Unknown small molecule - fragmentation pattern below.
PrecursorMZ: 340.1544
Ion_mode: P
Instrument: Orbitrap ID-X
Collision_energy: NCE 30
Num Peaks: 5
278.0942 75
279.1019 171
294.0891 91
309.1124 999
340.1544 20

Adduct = [M+H]+
Formula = C20H21NO4
Smiles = COc1ccc2c(c1OC)CC1c3c(cc4c(c3-2)OCO4)CCN1C
Name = Crebanine
Main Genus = Stephania
